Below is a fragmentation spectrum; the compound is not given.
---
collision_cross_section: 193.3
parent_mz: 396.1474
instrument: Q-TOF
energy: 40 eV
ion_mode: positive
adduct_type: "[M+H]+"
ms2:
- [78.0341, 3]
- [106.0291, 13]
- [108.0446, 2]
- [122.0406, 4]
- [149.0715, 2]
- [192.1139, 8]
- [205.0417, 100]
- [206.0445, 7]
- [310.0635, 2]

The [M+H]+ assignment implies a neutral mass of 396.1474 - 1.0073 = 395.1401 Da.
Mass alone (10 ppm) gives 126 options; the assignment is C20H18FN5O3, error +1.9 ppm, RDBE 14.
The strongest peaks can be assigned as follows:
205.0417 C10H6FN2O2+, loss of C10H13N3O
106.0291 C6H4NO+, loss of C14H15FN4O2
78.0341 C5H4N+, loss of C15H15FN4O3
Cleavage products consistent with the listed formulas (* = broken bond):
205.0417 *C(=O)c1nn(-c2ccc(F)cc2)cc1O
106.0291 *C(=O)c1cccnc1
78.0341 *c1cccnc1
The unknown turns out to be 1-(4-fluorophenyl)-3-[4-(pyridine-3-carbonyl)piperazine-1-carbonyl]-1H-pyrazol-4-ol; its formula is C20H18FN5O3 and its SMILES is O=C(c1cccnc1)N1CCN(C(=O)c2nn(-c3ccc(F)cc3)cc2O)CC1.
